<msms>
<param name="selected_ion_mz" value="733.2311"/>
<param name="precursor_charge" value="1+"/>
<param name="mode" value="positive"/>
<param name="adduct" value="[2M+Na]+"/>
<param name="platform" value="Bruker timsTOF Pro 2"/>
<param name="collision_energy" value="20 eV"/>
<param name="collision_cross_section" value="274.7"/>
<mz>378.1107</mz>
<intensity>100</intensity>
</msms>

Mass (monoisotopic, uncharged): 355.1200. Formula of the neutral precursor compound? C18H18ClN5O.
